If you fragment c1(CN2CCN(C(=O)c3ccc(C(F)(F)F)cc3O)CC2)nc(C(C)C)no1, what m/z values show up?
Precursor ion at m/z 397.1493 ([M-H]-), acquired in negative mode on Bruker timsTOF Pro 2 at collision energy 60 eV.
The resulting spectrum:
# large (above 30% of base peak)
161.0220
# medium (5-30%)
230.0426, 204.0271, 186.0171, 174.0294, 160.0137, 141.0158, 132.0189, 121.0092
# small (below 5%)
227.0429, 188.0086, 159.0054
Collision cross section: 198.9
